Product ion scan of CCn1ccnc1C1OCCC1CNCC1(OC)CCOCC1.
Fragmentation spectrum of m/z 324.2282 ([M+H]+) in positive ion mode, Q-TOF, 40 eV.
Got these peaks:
BIG PEAKS (over 30%)	167.119 [C9H15N2O+] 179.118 [C10H15N2O+]
MID-SIZE PEAKS (5 to 30%)	165.103 [C9H13N2O+] 82.065 [C5H8N+] 181.134 [C10H17N2O+] 126.092 [C7H12NO+] 137.108 [C8H13N2+] 149.108 [C9H13N2+] 97.065 [C6H9O+] 109.076 [C6H9N2+] 96.081 [C6H10N+] 121.076 [C7H9N2+]
